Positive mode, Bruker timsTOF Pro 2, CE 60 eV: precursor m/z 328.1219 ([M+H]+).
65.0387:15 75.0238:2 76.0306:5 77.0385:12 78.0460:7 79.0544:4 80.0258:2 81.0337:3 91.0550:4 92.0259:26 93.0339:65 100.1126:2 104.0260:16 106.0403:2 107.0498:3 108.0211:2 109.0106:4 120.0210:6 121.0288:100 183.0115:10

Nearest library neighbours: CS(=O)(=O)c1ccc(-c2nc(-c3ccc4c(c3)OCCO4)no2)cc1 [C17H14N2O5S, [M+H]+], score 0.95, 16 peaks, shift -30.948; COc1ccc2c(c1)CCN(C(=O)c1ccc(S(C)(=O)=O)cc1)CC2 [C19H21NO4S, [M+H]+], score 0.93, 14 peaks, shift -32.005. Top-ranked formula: C15H21NO5S. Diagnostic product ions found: 77.0385 = phenyl. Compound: 2-[N-(2,2-dimethylpropyl)-1-(4-methanesulfonylphenyl)formamido]acetic acid. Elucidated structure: CC(C)(C)CN(CC(=O)O)C(=O)c1ccc(S(C)(=O)=O)cc1.
